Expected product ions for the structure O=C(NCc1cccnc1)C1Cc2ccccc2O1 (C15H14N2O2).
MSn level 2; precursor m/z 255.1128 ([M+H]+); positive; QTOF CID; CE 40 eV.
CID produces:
strong (>30%): 91.0544 [C7H7+] 92.0496 [C6H6N+] 135.0559 [C7H7N2O+]
medium (5-30%): 65.0387 [C5H5+] 94.0641 [C6H8N+] 103.0546 [C8H7+] 107.0605 [C6H7N2+] 109.0761 [C6H9N2+] 119.0494 [C8H7O+] 119.0610 [C7H7N2+] 120.0682 [C7H8N2+] 255.1136 [C15H15N2O2+]
Collision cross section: 159.2
